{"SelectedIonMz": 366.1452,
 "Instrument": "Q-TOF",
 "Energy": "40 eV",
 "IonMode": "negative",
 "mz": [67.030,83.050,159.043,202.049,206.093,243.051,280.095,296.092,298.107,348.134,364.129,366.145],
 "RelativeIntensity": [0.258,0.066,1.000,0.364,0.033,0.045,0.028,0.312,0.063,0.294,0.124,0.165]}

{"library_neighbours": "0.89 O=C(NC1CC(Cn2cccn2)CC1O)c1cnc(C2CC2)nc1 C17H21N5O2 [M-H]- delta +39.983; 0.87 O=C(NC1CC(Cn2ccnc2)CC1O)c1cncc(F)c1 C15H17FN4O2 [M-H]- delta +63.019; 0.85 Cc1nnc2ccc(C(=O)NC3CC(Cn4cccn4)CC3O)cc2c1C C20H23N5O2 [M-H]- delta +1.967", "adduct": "[M-H]-", "candidate_formulas": "C18H20F3N3O2 (+4.7 ppm), C21H17N7 (-5.6 ppm), C10H22FN9O3S (-7.0 ppm); 72 CHNOPSFCl formulas within 10 ppm", "formula": "C18H20F3N3O2", "fragments": "348.134 C18H17F3N3O-, 202.049 C9H7F3NO-, 159.043 C8H6F3-, 83.050 C5H7O-, 67.030 C3H3N2-", "rdbe": "9", "smiles": "Cc1cc(C(F)(F)F)ccc1C(=O)NC1CC(Cn2ccnc2)CC1O"}
